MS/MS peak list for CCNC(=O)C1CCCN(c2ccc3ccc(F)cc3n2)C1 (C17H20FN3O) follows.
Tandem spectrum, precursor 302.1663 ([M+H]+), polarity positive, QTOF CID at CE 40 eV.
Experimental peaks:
mz | 67.055 | 94.065 | 140.108 | 146.041 | 164.051 | 175.067 | 189.083 | 201.083 | 229.114 | 239.098 | 241.113 | 257.109
Relative | 11 | 20 | 16 | 22 | 81 | 29 | 25 | 50 | 100 | 37 | 10 | 69
assignment | C5H7+ | C6H8N+ | C8H14NO+ | C9H5FN+ | - | C10H8FN2+ | C11H10FN2+ | C12H10FN2+ | C14H14FN2+ | C15H12FN2+ | C15H14FN2+ | C15H14FN2O+
